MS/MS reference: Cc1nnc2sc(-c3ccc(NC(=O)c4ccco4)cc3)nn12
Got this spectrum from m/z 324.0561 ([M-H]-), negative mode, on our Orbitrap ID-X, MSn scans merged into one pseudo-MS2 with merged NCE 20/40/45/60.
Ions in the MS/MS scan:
41.0031	7.6
41.9984	26.5 = CNO-
49.0082	8.7 = C4H-
57.9755	12.4
64.0192	3.1 = C4H2N-
65.0032	2.2 = C4HO-
67.0187	40.1 = C4H3O-
84.9990	3.1
88.0193	2.8 = C6H2N-
113.0051	8.1
115.0302	7.9
116.0143	6.7 = C7H2NO-
117.0458	21.4
143.0249	77.1
158.0358	8.1
211.0511	100.0
225.0540	5.9
324.0563	89.1 = C15H10N5O2S-
